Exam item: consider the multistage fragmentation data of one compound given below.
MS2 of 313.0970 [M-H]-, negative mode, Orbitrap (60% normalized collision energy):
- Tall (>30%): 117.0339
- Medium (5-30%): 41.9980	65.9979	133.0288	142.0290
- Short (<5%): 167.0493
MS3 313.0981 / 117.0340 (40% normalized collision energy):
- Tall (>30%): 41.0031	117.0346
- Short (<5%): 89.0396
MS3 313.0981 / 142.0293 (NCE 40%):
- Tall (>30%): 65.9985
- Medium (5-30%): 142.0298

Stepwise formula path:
C20H13N2O2-, minus C12H8N2O gives C8H5O-
C20H13N2O2-, minus C11H9NO gives C9H4NO-
{"formula": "C20H14N2O2", "smiles": "O=C(NN=Cc1cccc2ccccc12)c1cc2ccccc2o1"}
